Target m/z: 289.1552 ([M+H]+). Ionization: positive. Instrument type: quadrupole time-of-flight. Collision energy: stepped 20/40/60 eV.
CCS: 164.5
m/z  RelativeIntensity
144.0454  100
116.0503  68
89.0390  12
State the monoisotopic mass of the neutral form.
288.1474
Elemental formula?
C16H20N2O3
Label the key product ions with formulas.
144.0454 C9H6NO+, 116.0503 C8H6N+
Compute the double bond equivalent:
8
Write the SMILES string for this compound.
COC(=O)CN(CC(C)C)C(=O)c1cccc2cc[nH]c12
Known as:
methyl 2-[1-(1H-indol-7-yl)-N-(2-methylpropyl)formamido]acetate
